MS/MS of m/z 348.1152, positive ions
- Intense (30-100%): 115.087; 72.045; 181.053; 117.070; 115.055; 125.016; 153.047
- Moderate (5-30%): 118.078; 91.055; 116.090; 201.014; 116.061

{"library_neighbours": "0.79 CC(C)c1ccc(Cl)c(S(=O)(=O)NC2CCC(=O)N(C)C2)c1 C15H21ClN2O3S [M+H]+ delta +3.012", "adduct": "[M+H]+", "formula": "C14H22ClN3O3S", "precursor_ion": "C14H23ClN3O3S+", "name": "1-{2-[2-chloro-5-(propan-2-yl)benzenesulfonamido]ethyl}-3,3-dimethylurea", "smiles": "CC(C)c1ccc(Cl)c(S(=O)(=O)NCCNC(=O)N(C)C)c1", "instrument": "Bruker timsTOF Pro 2", "collision_energy": "40 eV", "ccs": "181.8"}
